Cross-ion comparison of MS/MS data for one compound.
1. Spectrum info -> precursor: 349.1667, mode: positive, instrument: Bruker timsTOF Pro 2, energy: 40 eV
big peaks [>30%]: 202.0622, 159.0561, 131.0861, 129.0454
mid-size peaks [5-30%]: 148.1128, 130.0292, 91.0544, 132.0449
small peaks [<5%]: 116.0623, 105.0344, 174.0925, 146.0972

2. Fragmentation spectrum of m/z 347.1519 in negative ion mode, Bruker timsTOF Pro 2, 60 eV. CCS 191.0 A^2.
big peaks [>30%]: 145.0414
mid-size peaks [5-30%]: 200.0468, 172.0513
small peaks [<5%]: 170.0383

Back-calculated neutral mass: 348.1594 from 349.1667 as [M+H]+, 348.1592 from 347.1519 as [M-H]-.
FORMULA	C20H20N4O2
FRAGMENTS	from the [M+H]+ precursor, 202.0622 C10H8N3O2+, 159.0561 C9H7N2O+, 148.1128 C10H14N+, 131.0861 C10H11+, 129.0454 C8H5N2+
SMILES	O=C(NCc1nc2ccccc2c(=O)[nH]1)N1CCC(c2ccccc2)C1
